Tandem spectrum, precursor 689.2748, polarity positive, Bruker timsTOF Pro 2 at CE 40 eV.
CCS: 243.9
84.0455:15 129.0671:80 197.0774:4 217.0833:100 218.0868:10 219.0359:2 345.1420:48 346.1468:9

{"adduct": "[2M+H]+", "formula": "C19H18F2N2O2", "precursor_ion": "C38H37F4N4O4+", "smiles": "O=C1CCC(C(=O)NC(Cc2cccc(F)c2)c2cccc(F)c2)N1", "name": "N-[1,2-bis(3-fluorophenyl)ethyl]-5-oxopyrrolidine-2-carboxamide"}
